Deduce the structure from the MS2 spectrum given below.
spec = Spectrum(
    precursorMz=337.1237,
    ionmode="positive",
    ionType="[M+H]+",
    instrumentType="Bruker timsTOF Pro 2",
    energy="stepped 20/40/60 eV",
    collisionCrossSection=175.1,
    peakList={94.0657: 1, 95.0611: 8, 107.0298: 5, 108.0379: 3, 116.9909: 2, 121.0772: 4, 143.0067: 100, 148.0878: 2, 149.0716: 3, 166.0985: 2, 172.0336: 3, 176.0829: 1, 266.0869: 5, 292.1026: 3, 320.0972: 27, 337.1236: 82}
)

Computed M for [M+H]+: 337.1237 - 1.0073 = 336.1164
Formula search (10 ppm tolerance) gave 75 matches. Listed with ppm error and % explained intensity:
C11H15F3N6O3 +1.9 ppm, 100%
C16H18ClFN4O +3.3 ppm, 100%
C15H18FN4O2P +3.8 ppm, 100%
C16H18ClFN4O or C11H15F3N6O3? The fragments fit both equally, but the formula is C16H18ClFN4O (+3.3 ppm, RDBE 9).
The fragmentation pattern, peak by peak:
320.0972 C16H16ClFN3O+, loss of ammonia (H3N)
292.1026 C15H16ClFN3+, loss of formamide (or NH3 + CO) (CH3NO)
266.0869 C13H14ClFN3+, loss of C3H5NO
149.0716 C8H9N2O+, loss of C8H10ClFN2
143.0067 C7H5ClF+, loss of C9H14N4O
108.0379 C7H5F+, loss of C9H14ClN4O
107.0298 C7H4F+, loss of C9H15ClN4O
Product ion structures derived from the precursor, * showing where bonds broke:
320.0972 *C(=O)C1CN(Cc2c(F)cccc2Cl)CC1c1cnn(C)c1
292.1026 *C1CN(Cc2c(F)cccc2Cl)CC1c1cnn(C)c1
266.0869 *C(CN(*)Cc1c(F)cccc1Cl)c1cnn(C)c1
143.0067 *Cc1c(F)cccc1Cl
Taken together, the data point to Cn1cc(C2CN(Cc3c(F)cccc3Cl)CC2C(N)=O)cn1 (C16H18ClFN4O).
This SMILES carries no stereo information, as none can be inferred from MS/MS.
